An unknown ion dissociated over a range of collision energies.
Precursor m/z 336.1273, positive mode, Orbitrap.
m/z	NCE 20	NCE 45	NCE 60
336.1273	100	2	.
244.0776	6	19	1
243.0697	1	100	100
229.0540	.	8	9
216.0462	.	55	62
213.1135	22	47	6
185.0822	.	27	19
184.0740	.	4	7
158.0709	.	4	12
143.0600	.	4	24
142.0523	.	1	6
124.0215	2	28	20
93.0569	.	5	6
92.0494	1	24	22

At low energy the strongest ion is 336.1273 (C18H18N5S+), but at high energy 243.0697 (C12H11N4S+) outgrows it.
- In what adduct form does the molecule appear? [M+H]+
- Assign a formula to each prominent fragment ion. 244.0776 C12H12N4S+; 243.0697 C12H11N4S+; 216.0462 C10H8N4S+; 213.1135 C12H13N4+; 185.0822 C10H9N4+; 124.0215 C6H6NS+; 92.0494 C6H6N+
- Neutral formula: C18H17N5S
- Which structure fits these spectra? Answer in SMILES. C(Sc1nnc(-c2c[nH]c3ccccc23)n1CC)c1cccnc1
